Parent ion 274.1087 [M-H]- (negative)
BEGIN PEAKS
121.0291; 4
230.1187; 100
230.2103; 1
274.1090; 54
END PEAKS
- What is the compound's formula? C15H17NO4
- What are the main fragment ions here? 230.1187 C14H16NO2-, 121.0291 C7H5O2-
- Which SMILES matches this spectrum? O=C(O)c1cccc(C(=O)N2CCOC3CCCC32)c1
- Exam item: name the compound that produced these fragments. 3-{octahydrocyclopenta[b][1,4]oxazine-4-carbonyl}benzoic acid
- Instrument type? Bruker timsTOF Pro 2
- CE: stepped 20/40/60 eV
- Collision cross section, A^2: 170.7
